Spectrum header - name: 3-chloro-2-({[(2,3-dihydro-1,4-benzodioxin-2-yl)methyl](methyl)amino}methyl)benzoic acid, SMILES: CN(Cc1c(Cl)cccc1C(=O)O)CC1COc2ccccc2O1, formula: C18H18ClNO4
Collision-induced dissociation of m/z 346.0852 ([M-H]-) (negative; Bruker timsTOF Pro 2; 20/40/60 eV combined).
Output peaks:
+ [below 5%]: 135.0453 [C8H7O2-] | +++ [above 30% of base peak]: 108.0214 109.0293 [C6H5O2-] 302.0949 [C17H17ClNO2-] 346.0848 [C18H17ClNO4-]
